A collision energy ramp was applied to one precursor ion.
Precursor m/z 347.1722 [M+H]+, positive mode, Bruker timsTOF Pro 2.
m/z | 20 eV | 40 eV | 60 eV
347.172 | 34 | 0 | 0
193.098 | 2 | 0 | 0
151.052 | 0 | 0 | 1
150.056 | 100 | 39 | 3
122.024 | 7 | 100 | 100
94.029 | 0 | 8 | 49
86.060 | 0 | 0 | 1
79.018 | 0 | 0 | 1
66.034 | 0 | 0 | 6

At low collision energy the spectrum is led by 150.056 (C8H8NO2+); at high energy, 122.024 (C6H4NO2+) takes over.
- Suggest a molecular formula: C17H22N4O4
- Propose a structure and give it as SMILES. c1(C(C)C)nnc(C2CN(C(=O)c3ccc(OCC)nc3)CCO2)o1
- Title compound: 4-(6-ethoxypyridine-3-carbonyl)-2-[5-(propan-2-yl)-1,3,4-oxadiazol-2-yl]morpholine
